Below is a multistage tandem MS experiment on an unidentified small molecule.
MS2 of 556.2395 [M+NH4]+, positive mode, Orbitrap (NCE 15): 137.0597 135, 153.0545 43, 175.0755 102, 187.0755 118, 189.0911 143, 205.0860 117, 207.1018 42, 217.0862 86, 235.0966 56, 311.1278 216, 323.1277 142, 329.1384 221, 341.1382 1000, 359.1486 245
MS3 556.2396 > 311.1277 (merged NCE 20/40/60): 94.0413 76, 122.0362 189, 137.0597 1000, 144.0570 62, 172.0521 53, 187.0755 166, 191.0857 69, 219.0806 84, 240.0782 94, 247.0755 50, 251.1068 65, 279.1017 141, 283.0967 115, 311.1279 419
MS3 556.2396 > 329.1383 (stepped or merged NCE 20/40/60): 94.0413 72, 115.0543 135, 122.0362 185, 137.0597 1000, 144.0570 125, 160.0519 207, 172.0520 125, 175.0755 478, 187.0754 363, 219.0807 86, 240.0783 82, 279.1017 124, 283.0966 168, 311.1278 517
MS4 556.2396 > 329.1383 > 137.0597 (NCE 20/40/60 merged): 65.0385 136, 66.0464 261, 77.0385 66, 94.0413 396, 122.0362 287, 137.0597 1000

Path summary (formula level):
C26H38NO12+ -(C7H19NO8)-> C19H19O4+
C26H38NO12+ -(C7H17NO7)-> C19H21O5+ -(C11H12O3)-> C8H9O2+
formula	C26H34O12
np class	Shikimates and Phenylpropanoids > Lignans
smiles	O1CC(C(O)c2ccc(O)c(OC)c2)C(CO)C1c1ccc(OC2OC(CO)C(O)C(O)C2O)c(OC)c1
name	challenge-125
reported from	Saussurea laniceps
